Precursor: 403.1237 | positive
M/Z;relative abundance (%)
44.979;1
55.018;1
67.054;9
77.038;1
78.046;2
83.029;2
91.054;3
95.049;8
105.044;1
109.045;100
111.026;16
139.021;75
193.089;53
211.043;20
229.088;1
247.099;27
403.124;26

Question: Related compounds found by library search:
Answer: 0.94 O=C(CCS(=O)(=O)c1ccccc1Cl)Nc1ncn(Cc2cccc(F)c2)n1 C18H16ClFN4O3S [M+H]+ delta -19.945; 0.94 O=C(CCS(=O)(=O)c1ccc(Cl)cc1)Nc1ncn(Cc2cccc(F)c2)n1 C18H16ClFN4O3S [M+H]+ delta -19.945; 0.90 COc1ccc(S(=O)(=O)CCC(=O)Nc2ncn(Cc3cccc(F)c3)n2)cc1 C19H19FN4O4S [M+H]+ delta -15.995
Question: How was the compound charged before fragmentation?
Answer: [M+H]+
Question: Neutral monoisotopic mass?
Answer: 402.1162
Question: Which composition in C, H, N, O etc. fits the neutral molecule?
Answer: C19H19FN4O3S
Question: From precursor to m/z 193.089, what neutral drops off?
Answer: C10H10O3S
Question: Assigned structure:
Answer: Cc1ccc(S(=O)(=O)CCC(=O)Nc2ncn(Cc3cccc(F)c3)n2)cc1
Question: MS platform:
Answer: Orbitrap ID-X
Question: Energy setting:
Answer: stepped or merged NCE 15/20/30/60
